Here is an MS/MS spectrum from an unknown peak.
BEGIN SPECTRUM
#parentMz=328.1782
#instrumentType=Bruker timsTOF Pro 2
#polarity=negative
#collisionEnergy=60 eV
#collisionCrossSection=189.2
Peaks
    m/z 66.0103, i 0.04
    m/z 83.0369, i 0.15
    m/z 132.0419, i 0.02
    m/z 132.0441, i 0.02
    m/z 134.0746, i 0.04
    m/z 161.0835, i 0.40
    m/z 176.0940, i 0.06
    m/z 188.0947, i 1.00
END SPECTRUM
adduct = [M-H]-
neutral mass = 329.1852
precursor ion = C17H22N5O2-
fragments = 188.0947 C9H10N5-, 176.0940 C8H10N5-, 161.0835 C8H9N4-
formula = C17H23N5O2
rdbe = 9
groups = carboxylic acid; aniline nitrogen; pyrrolidine; pyrimidine
smiles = CCCc1cc(N2CC3CCCCC3(C(=O)O)C2)n2ncnc2n1
name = rac-(3aR,7aR)-2-{5-propyl-[1,2,4]triazolo[1,5-a]pyrimidin-7-yl}-octahydro-1H-isoindole-3a-carboxylic acid
